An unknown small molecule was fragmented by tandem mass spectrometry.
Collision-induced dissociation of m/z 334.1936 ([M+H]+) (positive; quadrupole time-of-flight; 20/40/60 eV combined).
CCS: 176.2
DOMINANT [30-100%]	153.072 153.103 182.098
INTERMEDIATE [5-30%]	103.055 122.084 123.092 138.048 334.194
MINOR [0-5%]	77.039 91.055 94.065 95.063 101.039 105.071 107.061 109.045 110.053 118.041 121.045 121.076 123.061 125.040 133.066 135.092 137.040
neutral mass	333.1853
precursor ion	C18H25FN3O2+
formula	C18H24FN3O2
groups	methoxy; secondary amine; benzene ring; pyrazole; aryl fluoride
name	[2-(3-fluoro-4-methoxyphenyl)ethyl]({[(2R,3S)-2-(1-methyl-1H-pyrazol-5-yl)oxolan-3-yl]methyl})amine
smiles	COc1ccc(CCNCC2CCOC2c2ccnn2C)cc1F
